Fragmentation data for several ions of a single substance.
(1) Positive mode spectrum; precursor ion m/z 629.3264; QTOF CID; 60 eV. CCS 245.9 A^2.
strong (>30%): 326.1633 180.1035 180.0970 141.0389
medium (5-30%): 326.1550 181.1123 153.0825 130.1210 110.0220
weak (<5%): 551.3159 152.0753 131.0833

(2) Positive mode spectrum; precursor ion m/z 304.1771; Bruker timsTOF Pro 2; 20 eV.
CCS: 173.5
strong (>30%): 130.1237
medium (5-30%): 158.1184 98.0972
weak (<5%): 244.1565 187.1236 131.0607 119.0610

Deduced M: 303.1686 from 629.3264 as [2M+Na]+, 303.1698 from 304.1771 as [M+H]+.
Formula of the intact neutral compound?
C15H21N5O2
Assigned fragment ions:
from the [2M+Na]+ precursor, 130.1210 C7H16NO+; 110.0220 C3H5NNaO2+
Canonical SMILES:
COC(=O)C(NCc1nnnn1-c1ccccc1)C(C)(C)C
